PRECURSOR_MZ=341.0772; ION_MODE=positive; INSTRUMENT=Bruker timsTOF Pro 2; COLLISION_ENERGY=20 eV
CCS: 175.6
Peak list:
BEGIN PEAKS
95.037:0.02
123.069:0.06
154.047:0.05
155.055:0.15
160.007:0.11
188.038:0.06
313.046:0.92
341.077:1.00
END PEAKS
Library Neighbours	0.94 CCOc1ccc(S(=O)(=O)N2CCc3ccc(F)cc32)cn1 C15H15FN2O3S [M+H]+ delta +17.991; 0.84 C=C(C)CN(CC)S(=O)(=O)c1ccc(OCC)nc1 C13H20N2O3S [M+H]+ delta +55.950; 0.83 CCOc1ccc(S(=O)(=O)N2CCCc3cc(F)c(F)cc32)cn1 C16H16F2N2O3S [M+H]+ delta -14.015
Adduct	[M+H]+
Candidate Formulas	C17H12N2O6 (+1.1 ppm), C15H14F2N2O3S (+1.8 ppm), C12H16Cl2F2N4O (+8.8 ppm); 114 CHNOPSFCl formulas within 10 ppm
Formula	C15H14F2N2O3S
Neutral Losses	C2H4 (ethylene) to 313.046
Name	1-[(6-ethoxypyridin-3-yl)sulfonyl]-4,6-difluoro-2,3-dihydro-1H-indole
Smiles	CCOc1ccc(S(=O)(=O)N2CCc3c(F)cc(F)cc32)cn1
